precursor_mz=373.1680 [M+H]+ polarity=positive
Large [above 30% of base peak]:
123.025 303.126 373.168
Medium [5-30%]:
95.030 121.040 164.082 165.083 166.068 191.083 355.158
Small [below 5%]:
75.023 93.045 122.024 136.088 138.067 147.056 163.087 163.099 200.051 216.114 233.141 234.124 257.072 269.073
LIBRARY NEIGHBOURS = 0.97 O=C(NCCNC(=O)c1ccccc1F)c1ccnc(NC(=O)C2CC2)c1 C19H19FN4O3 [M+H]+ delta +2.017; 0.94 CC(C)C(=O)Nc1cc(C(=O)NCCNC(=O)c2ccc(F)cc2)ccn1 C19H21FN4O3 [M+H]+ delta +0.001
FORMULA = C19H21FN4O3
FRAGMENTS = 303.126 C15H16FN4O2+; 166.068 C9H9FNO+; 123.025 C7H4FO+
SMILES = C(=O)(Nc1cc(C(=O)NCCNC(=O)c2ccccc2F)ccn1)C(C)C
INSTRUMENT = Bruker timsTOF Pro 2
COLLISION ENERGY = stepped 20/40/60 eV
CCS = 194.5
